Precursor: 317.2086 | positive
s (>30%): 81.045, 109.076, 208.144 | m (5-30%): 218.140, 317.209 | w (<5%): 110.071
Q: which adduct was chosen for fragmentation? [M+H]+. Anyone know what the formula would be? C16H24N6O. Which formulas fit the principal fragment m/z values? 208.144 C11H18N3O+, 109.076 C6H9N2+, 81.045 C4H5N2+. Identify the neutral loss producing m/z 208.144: C5H7N3. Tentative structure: CCn1cc(CN2CC(OC)CC2c2nnc3n2CCC3)cn1. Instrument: Orbitrap ID-X. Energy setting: stepped or merged NCE 15/20/30/60.
